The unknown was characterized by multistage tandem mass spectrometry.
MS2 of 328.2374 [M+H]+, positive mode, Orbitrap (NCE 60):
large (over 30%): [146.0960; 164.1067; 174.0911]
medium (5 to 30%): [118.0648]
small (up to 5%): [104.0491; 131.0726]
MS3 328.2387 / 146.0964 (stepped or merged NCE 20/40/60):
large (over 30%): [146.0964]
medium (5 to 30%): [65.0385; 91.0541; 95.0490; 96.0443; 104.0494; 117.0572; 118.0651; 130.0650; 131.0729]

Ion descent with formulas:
C20H30N3O+, minus C10H18N2O gives C10H12N+
- Based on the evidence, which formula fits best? C20H29N3O
- Assigned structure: O=C(c1cccc(N2CCCC2)c1)N1CCCC(C2CCNC2)C1
